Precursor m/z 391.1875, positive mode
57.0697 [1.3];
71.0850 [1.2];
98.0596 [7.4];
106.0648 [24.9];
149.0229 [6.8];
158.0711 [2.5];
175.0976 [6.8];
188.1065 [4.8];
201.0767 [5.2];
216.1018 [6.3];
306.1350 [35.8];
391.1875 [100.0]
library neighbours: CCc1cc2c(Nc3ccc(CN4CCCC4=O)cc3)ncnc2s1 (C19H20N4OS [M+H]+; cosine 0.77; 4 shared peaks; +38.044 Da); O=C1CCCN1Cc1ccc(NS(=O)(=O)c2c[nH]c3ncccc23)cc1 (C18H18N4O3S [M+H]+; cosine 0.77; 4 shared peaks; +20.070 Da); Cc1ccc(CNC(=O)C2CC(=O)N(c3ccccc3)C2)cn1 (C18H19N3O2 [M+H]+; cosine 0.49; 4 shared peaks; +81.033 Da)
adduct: [M+H]+
neutral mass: 390.1804
candidate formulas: C21H22N6O2 (-0.5 ppm), C15H29F3N2O4S (+0.5 ppm), C13H26N8O4S (+1.2 ppm), C19H31ClO6 (-1.8 ppm); 56 CHNOPSFCl formulas within 5 ppm
formula: C21H22N6O2
fragments: 306.1350 C17H16N5O+; 106.0648 C7H8N+; 98.0596 C5H8NO+
groups: lactam, urea, benzene ring, pyridine, imidazole
smiles: c1cn(-c2ccc(CNC(=O)Nc3ccc(CN4CCCC4=O)cc3)cn2)cn1
instrument: Orbitrap ID-X
collision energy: NCE 20
